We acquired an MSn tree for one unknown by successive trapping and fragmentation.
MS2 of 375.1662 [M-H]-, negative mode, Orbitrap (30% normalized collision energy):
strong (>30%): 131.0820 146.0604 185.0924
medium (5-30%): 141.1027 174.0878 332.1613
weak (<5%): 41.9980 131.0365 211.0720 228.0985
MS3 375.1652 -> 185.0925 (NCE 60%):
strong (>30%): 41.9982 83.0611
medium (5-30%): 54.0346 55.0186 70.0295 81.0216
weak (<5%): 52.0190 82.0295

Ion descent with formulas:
C18H23N4O5- -(C10H10N2O2)-> C8H13N2O3-
Question: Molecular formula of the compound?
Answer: C18H24N4O5
Question: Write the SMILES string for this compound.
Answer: O=C(CCn1ccc2cccc(OC)c21)NC(CCCNC(N)=O)C(=O)O
